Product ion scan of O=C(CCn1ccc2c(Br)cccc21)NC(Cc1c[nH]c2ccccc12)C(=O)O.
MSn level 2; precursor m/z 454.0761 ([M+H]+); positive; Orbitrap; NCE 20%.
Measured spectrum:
high [>30%] at m/z 130.0651 [C9H8N+], 188.0706 [C11H10NO2+], 205.0972 [C11H13N2O2+].
mid [5-30%] at m/z 159.0917 [C10H11N2+], 187.0866 [C11H11N2O+], 207.9758 [C9H7BrN+], 241.0972 [C14H13N2O2+], 249.9861 [C11H9BrNO+], 276.9971 [C12H10BrN2O+], 374.1497 [C22H20N3O3+], 408.0706 [C21H19BrN3O+], 454.0756 [C22H21BrN3O3+].
low [<5%] at m/z 259.1070 [C14H15N2O3+], 328.1440 [C21H18N3O+], 330.1594 [C21H20N3O+], 436.0653 [C22H19BrN3O2+].
